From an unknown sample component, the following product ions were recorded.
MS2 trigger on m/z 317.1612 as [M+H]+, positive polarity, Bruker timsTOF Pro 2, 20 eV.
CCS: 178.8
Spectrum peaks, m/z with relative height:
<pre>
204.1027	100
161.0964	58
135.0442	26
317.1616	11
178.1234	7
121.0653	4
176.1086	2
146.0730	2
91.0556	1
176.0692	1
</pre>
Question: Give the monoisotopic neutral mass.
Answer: 316.1535
Question: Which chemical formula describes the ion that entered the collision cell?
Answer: C16H21N4O3+
Question: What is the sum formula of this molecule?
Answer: C16H20N4O3
Question: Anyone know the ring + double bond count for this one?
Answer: 9
Question: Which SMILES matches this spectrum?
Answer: COc1ccc(C2CCN(C(=O)NCc3nonc3C)C2)cc1
